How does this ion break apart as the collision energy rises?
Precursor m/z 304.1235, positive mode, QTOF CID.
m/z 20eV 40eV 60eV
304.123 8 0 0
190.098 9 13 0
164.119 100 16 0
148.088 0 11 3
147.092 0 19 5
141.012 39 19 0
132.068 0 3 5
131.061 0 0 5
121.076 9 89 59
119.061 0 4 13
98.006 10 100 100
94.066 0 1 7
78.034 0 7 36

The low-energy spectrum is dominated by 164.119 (C9H14N3+), the high-energy spectrum by 98.006 (C4H4NS+).
1. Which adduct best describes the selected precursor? [M+H]+
2. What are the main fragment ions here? 190.098 C10H12N3O+; 164.119 C9H14N3+; 148.088 C8H10N3+; 147.092 C9H11N2+; 141.012 C5H5N2OS+; 121.076 C7H9N2+; 119.061 C7H7N2+; 98.006 C4H4NS+
3. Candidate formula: C14H17N5OS
4. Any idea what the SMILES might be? c1(N2CCN(C(=O)NCc3nccs3)CC2)ccccn1
